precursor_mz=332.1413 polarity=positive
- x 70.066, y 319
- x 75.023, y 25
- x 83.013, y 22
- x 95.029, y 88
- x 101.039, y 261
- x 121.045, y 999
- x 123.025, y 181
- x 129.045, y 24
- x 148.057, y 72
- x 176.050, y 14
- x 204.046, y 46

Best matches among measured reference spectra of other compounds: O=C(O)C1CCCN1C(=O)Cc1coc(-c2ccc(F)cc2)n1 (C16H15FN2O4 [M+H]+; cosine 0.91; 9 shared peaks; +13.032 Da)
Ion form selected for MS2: [M+H]+
Computed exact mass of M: 331.1332
Formula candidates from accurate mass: C17H18FN3O3 (+2.4 ppm), C14H25ClF3NS (-2.4 ppm), C13H22F4NO2P (+4.8 ppm), C15H15F2N7 (-5.1 ppm), C22H18FNO (-9.7 ppm); 56 CHNOPSFCl formulas within 10 ppm
Elemental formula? C17H18FN3O3
MS2 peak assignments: 148.057 C9H7FN+; 95.029 C6H4F+; 70.066 C4H8N+
Key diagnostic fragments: 70.066 = pyrrolinium (proline/pyrrolidine immonium)
SMILES: N(C)C(=O)C1CCCN1C(=O)Cc1coc(-c2ccc(F)cc2)n1
MS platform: Bruker timsTOF Pro 2
CE: 60 eV
Collision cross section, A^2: 172.6
